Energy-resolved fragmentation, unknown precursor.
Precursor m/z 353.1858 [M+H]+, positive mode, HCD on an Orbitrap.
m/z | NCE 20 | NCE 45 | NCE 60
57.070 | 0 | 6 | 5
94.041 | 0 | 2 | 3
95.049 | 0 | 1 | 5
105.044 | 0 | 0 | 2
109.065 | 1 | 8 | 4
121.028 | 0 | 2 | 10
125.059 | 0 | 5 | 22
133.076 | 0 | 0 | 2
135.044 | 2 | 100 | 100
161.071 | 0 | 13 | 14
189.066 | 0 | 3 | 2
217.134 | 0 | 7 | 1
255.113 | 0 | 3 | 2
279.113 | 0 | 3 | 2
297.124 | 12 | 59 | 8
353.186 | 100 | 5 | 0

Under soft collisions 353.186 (C21H25N2O3+) leads; under hard collisions 135.044 (C8H7O2+) leads.
Fragments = 297.124 C17H17N2O3+; 161.071 C9H9N2O+; 135.044 C8H7O2+
Formula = C21H24N2O3
Smiles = c1c(NC(=O)c2cccc(OC)c2)ccc2c1CCC(=O)N2CC(C)C
